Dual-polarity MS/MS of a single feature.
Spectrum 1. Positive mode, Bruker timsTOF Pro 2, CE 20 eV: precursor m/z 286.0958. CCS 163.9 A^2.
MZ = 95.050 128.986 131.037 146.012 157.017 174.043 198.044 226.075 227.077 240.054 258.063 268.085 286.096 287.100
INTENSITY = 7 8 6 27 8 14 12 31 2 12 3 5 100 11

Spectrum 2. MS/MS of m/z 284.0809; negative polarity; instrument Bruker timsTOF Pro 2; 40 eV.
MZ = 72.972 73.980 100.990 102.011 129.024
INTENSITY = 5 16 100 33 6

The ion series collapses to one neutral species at 285.0885 from 286.0958 as [M+H]+, 285.0882 from 284.0809 as [M-H]-.
Formula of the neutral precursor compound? C12H16ClN3O3. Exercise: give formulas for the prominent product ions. from the [M-H]- precursor, 129.024 C5H6ClN2-, 100.990 C3H2ClN2-. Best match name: 2-[1-(4-chloro-1-ethyl-1H-pyrazole-5-amido)cyclobutyl]acetic acid. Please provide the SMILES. CCn1ncc(Cl)c1C(=O)NC1(CC(=O)O)CCC1.
